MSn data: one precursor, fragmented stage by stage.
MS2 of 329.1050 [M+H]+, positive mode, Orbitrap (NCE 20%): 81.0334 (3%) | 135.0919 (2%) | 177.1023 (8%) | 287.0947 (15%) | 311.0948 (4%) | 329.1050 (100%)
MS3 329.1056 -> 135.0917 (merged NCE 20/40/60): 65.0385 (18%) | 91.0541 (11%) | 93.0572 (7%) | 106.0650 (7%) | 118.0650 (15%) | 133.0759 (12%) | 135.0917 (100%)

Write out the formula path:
C18H18ClN2O2+ -(C10H7ClO2)-> C8H11N2+
From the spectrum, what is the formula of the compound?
C18H17ClN2O2
Structure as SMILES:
CC(=O)N1CCc2ccc(NC(=O)Cc3ccc(Cl)cc3)cc21
